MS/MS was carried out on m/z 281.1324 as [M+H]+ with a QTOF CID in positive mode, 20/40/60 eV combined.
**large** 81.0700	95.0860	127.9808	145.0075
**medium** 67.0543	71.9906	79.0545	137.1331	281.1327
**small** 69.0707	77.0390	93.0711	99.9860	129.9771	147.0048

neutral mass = 280.1245
precursor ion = C14H21N2O2S+
formula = C14H20N2O2S
smiles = O=C(NC1CCCCC12CCCC2)c1csc(=O)[nH]1
name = 2-oxo-N-{spiro[4.5]decan-6-yl}-2,3-dihydro-1,3-thiazole-4-carboxamide
